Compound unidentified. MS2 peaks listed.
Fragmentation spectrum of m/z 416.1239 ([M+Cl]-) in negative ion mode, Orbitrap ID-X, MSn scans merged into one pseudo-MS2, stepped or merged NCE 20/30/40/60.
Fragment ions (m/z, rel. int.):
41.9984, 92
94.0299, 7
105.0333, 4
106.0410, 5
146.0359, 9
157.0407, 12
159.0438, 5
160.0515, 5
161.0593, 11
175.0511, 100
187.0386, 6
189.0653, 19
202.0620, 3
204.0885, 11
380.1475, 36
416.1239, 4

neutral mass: 381.1549
precursor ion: C18H19ClN7O3-
fragments: 380.1475 C18H18N7O3-; 204.0885 C9H10N5O-; 175.0511 C9H7N2O2-; 160.0515 C8H6N3O-; 157.0407 C9H5N2O-; 41.9984 CNO-
neutral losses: ClH (hydrogen chloride) to 380.1475
diagnostic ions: 41.9984 = cyanate
formula: C18H19N7O3
rdbe: 13
groups: amide, methoxy, urea, benzene ring
smiles: COc1ccc(NC(=O)NCc2cccc(C(N)=O)c2)cc1-n1nnnc1C
